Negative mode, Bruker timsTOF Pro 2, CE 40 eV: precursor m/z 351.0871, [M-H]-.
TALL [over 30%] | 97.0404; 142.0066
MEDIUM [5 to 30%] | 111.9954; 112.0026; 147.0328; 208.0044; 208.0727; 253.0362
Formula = C15H17ClN4O4
Smiles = COc1ncc(C(=O)NC2COCC2Oc2cnn(C)c2)cc1Cl
Name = 5-chloro-6-methoxy-N-[(3S,4S)-4-[(1-methyl-1H-pyrazol-4-yl)oxy]oxolan-3-yl]pyridine-3-carboxamide
